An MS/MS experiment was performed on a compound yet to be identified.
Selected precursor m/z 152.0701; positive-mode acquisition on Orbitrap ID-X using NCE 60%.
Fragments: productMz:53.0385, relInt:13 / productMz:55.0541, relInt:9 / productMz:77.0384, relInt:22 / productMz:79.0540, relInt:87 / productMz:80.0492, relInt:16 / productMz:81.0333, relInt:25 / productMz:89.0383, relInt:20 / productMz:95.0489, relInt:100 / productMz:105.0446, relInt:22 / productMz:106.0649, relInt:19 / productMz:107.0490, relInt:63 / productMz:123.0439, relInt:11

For [M+H-H2O]+ the neutral molecule weighs 152.0701 + 17.0033 = 169.0734.
Within 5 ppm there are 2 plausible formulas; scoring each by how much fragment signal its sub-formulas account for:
C8H11NO3 -3.0 ppm, 95%
Top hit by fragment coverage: C8H11NO3 [-3.0 ppm, RDBE 4]
Interpreting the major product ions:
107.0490 C7H7O+, loss of CH3NO
106.0649 C7H8N+, loss of CH2O2
95.0489 C6H7O+, loss of C2H3NO
89.0383 C7H5+, loss of CH5NO2
81.0333 C5H5O+, loss of C3H5NO
79.0540 C6H7+, loss of C2H3NO2
77.0384 C6H5+, loss of C2H5NO2; phenyl
Identity: norepinephrine, C8H11NO3, structure NCC(O)c1ccc(O)c(O)c1.
